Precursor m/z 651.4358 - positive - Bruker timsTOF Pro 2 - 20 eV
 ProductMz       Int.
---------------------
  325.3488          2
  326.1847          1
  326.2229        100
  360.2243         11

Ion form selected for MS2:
[2M+H]+
Formula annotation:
C20H27N3O
Which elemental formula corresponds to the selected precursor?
C40H55N6O2+
Key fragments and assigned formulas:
326.2229 C20H28N3O+
